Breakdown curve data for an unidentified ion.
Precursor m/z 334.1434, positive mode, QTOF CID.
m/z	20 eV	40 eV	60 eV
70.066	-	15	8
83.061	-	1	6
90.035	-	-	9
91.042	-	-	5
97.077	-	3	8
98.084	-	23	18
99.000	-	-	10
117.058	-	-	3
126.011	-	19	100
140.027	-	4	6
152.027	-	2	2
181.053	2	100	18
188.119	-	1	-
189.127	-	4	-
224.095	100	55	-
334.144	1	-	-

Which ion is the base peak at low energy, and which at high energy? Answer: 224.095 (C11H15ClN3+) and 126.011 (C6H5ClN+), respectively.
Adduct: [M+H]+
Fragments: 224.095 C11H15ClN3+; 181.053 C9H10ClN2+; 126.011 C6H5ClN+; 98.084 C5H10N2+; 70.066 C4H8N+
Formula: C16H20ClN5O
Smiles: CN1CCN(Cc2ccncc2Cl)CC1c1nc(C2CC2)no1
